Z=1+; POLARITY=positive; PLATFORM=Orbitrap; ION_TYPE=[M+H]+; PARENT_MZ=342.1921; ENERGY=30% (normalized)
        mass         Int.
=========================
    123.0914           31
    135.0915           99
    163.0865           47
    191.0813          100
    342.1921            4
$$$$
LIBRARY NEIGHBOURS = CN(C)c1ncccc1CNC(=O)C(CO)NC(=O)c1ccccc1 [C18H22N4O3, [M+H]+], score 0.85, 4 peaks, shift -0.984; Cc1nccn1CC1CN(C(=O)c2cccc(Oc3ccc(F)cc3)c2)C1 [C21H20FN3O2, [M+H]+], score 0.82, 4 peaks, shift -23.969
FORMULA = C18H23N5O2
FRAGMENTS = 191.0813 C10H11N2O2+; 163.0865 C9H11N2O+; 135.0915 C8H11N2+; 123.0914 C7H11N2+
RDBE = 10
SMILES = CC(C(=O)NCc1cccnc1N(C)C)n1nc2c(cc1=O)CCC2
